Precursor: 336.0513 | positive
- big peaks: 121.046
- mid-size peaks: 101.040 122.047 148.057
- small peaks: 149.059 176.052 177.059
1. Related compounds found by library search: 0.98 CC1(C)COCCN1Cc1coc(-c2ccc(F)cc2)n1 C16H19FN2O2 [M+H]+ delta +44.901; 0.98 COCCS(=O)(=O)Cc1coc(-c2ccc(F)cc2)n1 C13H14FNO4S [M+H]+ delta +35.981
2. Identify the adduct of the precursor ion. [M+H]+
3. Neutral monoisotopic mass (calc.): 335.0428
4. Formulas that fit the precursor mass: C11H6F5N5O2 (-0.4 ppm), C10H19ClFNO4S2 (+3.6 ppm), C16H11F2NO3S (+3.7 ppm), C10H13N3O8S (+5.0 ppm), C8H11Cl2N9O2 (+8.2 ppm); 92 CHNOPSFCl formulas within 10 ppm
5. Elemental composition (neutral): C16H11F2NO3S
6. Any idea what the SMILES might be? O=S(=O)(Cc1coc(-c2ccc(F)cc2)n1)c1ccc(F)cc1
7. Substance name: 4-[(4-fluorobenzenesulfonyl)methyl]-2-(4-fluorophenyl)-1,3-oxazole
8. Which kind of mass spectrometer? Bruker timsTOF Pro 2
9. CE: 40 eV
10. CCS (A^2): 171.9
